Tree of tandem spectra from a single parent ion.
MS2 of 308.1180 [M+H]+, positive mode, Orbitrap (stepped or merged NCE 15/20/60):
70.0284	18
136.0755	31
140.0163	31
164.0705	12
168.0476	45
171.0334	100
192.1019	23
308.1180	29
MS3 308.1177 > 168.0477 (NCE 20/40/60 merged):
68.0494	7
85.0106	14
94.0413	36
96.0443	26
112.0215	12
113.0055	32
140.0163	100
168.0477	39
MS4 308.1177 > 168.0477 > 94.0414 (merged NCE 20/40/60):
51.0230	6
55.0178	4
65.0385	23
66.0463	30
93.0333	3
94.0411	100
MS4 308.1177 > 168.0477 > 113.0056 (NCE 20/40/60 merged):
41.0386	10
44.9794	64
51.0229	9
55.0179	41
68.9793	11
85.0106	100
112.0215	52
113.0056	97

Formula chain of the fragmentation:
C13H18N5O2S+ -(C5H8N4O)-> C8H10NOS+ -(C2H4NS)-> C6H6O+
C13H18N5O2S+ -(C5H8N4O)-> C8H10NOS+ -(C3H5N)-> C5H5OS+
Based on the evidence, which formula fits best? C13H17N5O2S. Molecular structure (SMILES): N(C(=O)C(C)Sc1nnnn1C)c1ccc(OCC)cc1. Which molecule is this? N-(4-ethoxyphenyl)-2-[(1-methyl-1H-tetrazol-5-yl)thio]propanamide.
